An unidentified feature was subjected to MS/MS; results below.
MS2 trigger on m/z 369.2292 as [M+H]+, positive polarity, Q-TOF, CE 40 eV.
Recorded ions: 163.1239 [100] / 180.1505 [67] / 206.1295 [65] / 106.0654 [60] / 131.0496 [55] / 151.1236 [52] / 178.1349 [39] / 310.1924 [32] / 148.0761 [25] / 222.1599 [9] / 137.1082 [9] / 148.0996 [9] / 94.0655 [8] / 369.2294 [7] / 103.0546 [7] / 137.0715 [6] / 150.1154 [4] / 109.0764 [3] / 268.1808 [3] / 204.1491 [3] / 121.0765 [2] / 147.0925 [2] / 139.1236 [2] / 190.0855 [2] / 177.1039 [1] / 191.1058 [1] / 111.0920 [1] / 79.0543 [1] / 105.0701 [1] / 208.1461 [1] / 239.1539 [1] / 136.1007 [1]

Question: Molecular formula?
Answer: C21H28N4O2
Question: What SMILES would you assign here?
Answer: n1(C)c(C(C)C)nc2c1CCN(C(=O)CC(NC(C)=O)c1ccccc1)C2
